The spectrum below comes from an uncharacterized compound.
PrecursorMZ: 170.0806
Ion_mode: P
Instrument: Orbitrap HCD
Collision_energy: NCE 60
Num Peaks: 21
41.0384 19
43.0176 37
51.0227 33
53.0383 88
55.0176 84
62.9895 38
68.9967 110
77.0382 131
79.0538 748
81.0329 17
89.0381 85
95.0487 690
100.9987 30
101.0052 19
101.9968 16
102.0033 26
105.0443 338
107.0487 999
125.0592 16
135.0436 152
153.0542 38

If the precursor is [M+H]+, then M = 170.0806 - 1.0073 = 169.0733 Da.
2 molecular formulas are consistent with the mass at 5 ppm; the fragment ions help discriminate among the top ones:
C6H13F2NS -2.1 ppm, 2%
C8H11NO3 -3.4 ppm, 81%
The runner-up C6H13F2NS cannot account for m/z 107.0487, which C8H11NO3 explains as C7H7O+.
Fragment-based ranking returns C8H11NO3; error = -3.4 ppm, RDBE = 4.
Working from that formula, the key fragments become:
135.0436 C8H7O2+, loss of H5NO
107.0487 C7H7O+, loss of CH5NO2; hydroxybenzyl
95.0487 C6H7O+, loss of C2H5NO2
79.0538 C6H7+, loss of C2H5NO3
77.0382 C6H5+, loss of C2H7NO3; phenyl
Structure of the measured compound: 5-Hydroxydopamine, C8H11NO3, NCCc1cc(O)c(O)c(O)c1.
Predicted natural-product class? Alkaloids / Tyrosine alkaloids / Phenylethylamines
Has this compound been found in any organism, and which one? Vachellia rigidula
